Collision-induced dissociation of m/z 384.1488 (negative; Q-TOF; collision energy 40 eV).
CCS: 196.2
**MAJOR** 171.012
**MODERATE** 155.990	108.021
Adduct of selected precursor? [M+HCOO]-
Predicted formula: C17H25NO4S
Structure, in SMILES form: CS(=O)(=O)c1ccc(OCCCC(=O)NC2CCCCC2)cc1
State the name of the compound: N-cyclohexyl-4-(4-methanesulfonylphenoxy)butanamide
